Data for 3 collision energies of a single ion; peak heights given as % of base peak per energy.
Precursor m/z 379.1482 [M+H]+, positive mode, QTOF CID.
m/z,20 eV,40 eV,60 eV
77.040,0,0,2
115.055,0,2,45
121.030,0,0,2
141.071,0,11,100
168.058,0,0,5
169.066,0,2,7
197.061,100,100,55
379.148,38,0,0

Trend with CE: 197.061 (C13H9O2+) dominant early, 141.071 (C11H9+) dominant late.
Question: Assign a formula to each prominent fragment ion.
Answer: 197.061 C13H9O2+, 141.071 C11H9+
Question: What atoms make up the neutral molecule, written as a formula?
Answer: C22H22N2O2S
Question: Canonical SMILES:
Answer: Cc1cnc(C2CCN(C(=O)c3ccc(Oc4ccccc4)cc3)CC2)s1
